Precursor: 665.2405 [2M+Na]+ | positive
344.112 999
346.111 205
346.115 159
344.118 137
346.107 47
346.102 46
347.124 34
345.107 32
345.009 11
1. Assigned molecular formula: C16H20ClN3O2
2. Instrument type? Bruker timsTOF Pro 2
3. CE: 40 eV
4. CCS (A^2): 233.5
